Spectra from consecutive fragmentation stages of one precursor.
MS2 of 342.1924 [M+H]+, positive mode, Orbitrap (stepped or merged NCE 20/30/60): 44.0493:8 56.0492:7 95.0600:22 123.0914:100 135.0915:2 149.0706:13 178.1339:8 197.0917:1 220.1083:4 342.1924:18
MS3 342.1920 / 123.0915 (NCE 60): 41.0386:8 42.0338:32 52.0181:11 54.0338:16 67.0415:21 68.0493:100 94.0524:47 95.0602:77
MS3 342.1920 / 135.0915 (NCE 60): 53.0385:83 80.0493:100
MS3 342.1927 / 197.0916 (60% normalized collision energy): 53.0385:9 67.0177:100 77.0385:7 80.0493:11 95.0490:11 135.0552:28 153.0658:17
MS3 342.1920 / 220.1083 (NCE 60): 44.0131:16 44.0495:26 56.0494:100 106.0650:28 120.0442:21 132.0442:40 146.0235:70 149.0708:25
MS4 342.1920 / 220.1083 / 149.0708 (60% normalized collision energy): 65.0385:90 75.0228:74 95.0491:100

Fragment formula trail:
C18H24N5O2+, minus C11H13N3O2 gives C7H11N2+
C18H24N5O2+, minus C10H13N3O2 gives C8H11N2+
C18H24N5O2+, minus C7H10N2 gives C11H14N3O2+, minus C3H5NO gives C8H9N2O+
So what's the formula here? C18H23N5O2. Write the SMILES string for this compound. CCn1cnc2c1CCN(C(C)C(=O)Nc1ccc(C(N)=O)cc1)C2.
